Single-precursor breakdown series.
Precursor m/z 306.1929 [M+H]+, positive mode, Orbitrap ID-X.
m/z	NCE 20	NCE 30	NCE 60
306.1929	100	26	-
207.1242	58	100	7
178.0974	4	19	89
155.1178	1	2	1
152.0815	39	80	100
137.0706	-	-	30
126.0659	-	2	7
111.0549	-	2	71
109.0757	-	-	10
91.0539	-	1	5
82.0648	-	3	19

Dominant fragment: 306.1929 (C15H24N5O2+) at low energy, 152.0815 (C7H10N3O+) at high energy.
{"formula": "C15H23N5O2", "smiles": "COc1cc(N2CCN(CC(=O)N3CCCC3)CC2)ncn1"}
